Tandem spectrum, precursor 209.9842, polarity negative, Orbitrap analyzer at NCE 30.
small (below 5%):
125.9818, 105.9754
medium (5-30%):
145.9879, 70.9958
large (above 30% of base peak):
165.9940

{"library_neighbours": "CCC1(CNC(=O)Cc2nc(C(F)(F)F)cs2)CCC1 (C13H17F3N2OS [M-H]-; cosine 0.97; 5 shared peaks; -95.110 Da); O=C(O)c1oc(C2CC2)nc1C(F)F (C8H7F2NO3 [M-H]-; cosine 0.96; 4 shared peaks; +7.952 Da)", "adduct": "[M-H]-", "neutral_mass": "210.9915", "candidate_formulas": "C6H4F3NO2S (0.0 ppm), C5H7Cl2N3O2 (-0.3 ppm), C8H2FNO5 (-1.1 ppm)", "formula": "C6H4F3NO2S", "fragments": "165.9940 C5H3F3NS-, 145.9879 C5H2F2NS-, 125.9818 C5HFNS-", "smiles": "C(=O)(O)Cc1nc(C(F)(F)F)cs1", "name": "2-[4-(trifluoromethyl)-1,3-thiazol-2-yl]acetic acid"}
